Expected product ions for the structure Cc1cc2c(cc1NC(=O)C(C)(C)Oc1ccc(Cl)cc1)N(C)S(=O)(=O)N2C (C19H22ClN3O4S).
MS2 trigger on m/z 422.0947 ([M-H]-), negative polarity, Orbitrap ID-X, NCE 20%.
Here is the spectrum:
96.959 23
126.995 42
163.087 10
194.037 6
230.129 11
272.095 90
358.131 100 C19H21ClN3O2-
422.093 5 C19H21ClN3O4S-
